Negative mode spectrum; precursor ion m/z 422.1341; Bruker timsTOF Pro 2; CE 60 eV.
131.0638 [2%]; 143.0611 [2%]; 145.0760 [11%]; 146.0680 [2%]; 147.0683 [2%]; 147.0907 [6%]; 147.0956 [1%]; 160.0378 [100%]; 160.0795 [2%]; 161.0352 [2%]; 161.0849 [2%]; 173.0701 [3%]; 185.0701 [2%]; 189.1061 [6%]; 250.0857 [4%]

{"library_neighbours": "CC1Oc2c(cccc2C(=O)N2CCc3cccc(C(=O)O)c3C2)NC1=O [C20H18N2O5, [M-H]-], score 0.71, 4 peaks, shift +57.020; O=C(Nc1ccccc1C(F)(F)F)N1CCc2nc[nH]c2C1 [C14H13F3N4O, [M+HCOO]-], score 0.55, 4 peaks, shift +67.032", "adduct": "[M+HCOO]-", "neutral_mass": "377.1351", "candidate_formulas": "C19H18F3N3O2 (+2.1 ppm), C13H29ClFN3O2S2 (-3.9 ppm), C17H17F6N3 (+8.6 ppm); 106 CHNOPSFCl formulas within 10 ppm", "formula": "C19H18F3N3O2", "precursor_ion": "C20H19F3N3O4-", "groups": "amide; urea; benzene ring; trifluoromethyl", "smiles": "c1ccc2c(c1NC(C)=O)CCN(C(=O)Nc1ccc(C(F)(F)F)cc1)C2"}
